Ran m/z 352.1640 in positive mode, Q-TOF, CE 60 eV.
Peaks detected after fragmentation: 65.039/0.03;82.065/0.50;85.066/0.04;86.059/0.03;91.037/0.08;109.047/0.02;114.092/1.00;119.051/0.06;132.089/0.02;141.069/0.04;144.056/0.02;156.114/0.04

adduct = [M+Na]+
neutral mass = 329.1739
precursor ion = C18H23N3NaO3+
fragments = 114.092 C6H12NO+; 86.059 C4H8NO+; 85.066 C5H9O+; 82.065 C5H8N+
formula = C18H23N3O3
rdbe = 9
groups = amide, methoxy, tertiary amine, benzene ring, pyrrolidine
smiles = CNC(=O)C1(COC)CCCN1Cc1cc(-c2ccccc2)on1
